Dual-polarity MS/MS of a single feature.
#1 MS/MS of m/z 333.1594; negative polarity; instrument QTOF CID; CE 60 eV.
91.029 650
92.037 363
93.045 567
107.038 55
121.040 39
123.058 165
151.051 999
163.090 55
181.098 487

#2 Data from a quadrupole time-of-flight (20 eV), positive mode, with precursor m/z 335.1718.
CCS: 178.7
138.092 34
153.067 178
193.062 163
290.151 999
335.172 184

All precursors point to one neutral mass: 334.1667 from 333.1594 as [M-H]-, 334.1645 from 335.1718 as [M+H]+.
Composition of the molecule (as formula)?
C16H22N4O4
Product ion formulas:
from the [M+H]+ precursor, 290.151 C15H20N3O3+, 193.062 C9H9N2O3+, 153.067 C7H9N2O2+, 138.092 C8H12NO+
Any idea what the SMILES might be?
COC(=O)c1cccc(NC(=O)CNC2(C(N)=O)CCCCC2)n1
